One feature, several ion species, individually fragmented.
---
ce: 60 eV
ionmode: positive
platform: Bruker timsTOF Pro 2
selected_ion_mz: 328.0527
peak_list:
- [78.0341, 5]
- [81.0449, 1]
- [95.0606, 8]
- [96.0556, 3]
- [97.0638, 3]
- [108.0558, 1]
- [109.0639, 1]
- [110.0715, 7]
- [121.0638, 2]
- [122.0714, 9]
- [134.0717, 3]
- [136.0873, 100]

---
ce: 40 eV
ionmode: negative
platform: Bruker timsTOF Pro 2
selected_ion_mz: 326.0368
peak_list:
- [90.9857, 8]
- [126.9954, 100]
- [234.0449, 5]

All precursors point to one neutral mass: 327.0454 from 328.0527 as [M+H]+; 327.0441 from 326.0368 as [M-H]-.
{"formula": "C13H14ClN3O3S", "fragments": "from the [M+H]+ precursor, 136.0873 C7H10N3+, 122.0714 C6H8N3+, 110.0715 C5H8N3+", "smiles": "C(Oc1ccc(Cl)cc1)c1nnc2n1CCS(=O)(=O)CC2"}
